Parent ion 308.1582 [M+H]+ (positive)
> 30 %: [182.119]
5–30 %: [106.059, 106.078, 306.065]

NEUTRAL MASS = 307.1508
CANDIDATE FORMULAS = C13H20F3N3O2 (+0.5 ppm), C15H24ClF2NO (-1.7 ppm), C8H21ClF3N7 (+3.3 ppm); 21 CHNOPSFCl formulas within 10 ppm
FORMULA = C13H20F3N3O2
FRAGMENTS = 106.059 C5H8F2+
SMILES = CC1(C)CN(C(=O)C2(NC(N)=O)CC2)CCC1C(F)(F)F
INSTRUMENT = Bruker timsTOF Pro 2
COLLISION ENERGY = 20 eV
CCS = 247.3
